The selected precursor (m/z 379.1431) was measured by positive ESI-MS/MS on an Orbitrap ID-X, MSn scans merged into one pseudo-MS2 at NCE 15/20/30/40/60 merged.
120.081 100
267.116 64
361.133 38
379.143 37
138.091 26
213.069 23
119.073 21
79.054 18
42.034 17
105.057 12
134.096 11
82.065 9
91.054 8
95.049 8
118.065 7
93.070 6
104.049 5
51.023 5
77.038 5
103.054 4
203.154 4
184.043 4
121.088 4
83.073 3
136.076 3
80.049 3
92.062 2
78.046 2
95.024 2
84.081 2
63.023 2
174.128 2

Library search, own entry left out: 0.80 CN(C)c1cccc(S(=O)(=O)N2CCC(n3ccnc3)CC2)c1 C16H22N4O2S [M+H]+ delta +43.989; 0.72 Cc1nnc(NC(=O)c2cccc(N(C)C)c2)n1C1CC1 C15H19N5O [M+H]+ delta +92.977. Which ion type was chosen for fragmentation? [M+H]+. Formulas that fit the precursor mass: C17H22N4O4S (-0.9 ppm), C11H21F3N4O7 (-1.1 ppm), C16H30Cl2F2OS (-1.1 ppm), C17H25ClF2N2OS (+3.7 ppm), C13H29F2N2O2PS2 (-4.7 ppm); 65 CHNOPSFCl formulas within 5 ppm. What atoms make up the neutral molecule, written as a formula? C17H22N4O4S. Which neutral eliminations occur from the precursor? H2O (water) to 361.133. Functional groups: carboxylic acid; aniline nitrogen; sulfonamide; benzene ring; piperidine; pyrazole. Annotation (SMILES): CN(C)c1cccc(S(=O)(=O)N2CCCC(n3cc(C(=O)O)cn3)C2)c1.
